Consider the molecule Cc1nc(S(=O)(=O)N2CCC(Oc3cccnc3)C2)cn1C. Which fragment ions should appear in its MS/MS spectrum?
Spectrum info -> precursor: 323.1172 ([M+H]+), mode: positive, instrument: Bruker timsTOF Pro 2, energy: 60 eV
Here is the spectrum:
[68.050:17]
[78.034:4]
[86.006:3]
[95.061:22]
[96.045:100]
[97.077:3]
[101.017:11]
[159.024:5]
CCS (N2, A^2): 166.7
